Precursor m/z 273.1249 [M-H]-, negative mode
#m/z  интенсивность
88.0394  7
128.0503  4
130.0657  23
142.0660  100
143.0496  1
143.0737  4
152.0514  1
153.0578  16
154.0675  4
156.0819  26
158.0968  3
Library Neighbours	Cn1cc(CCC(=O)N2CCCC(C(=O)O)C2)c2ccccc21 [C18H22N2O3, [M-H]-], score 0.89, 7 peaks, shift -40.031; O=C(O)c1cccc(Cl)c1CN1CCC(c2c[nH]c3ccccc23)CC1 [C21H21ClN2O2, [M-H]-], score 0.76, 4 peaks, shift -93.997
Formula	C15H18N2O3
Groups	carboxylic acid, amide, benzene ring, indole
Smiles	Cn1cc(CCC(=O)NCCC(=O)O)c2ccccc21
Name	3-[3-(1-methyl-1H-indol-3-yl)propanamido]propanoic acid
Instrument	Bruker timsTOF Pro 2
Collision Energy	60 eV
Ccs	165.4
